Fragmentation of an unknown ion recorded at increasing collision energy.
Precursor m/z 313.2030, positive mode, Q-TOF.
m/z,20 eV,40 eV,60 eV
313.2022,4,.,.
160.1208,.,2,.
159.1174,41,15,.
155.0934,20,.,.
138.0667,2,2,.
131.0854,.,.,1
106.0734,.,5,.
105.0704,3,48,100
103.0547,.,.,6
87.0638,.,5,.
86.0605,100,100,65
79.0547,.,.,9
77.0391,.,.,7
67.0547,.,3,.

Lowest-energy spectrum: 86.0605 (C4H8NO+) on top. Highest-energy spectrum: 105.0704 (C8H9+) on top.
1. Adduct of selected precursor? [M+H]+
2. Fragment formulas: 159.1174 C12H15+, 155.0934 C6H11N4O+, 105.0704 C8H9+, 86.0605 C4H8NO+
3. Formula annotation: C18H24N4O
4. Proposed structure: Cc1cccc(C2(NC(=O)CCCn3cncn3)CCCC2)c1
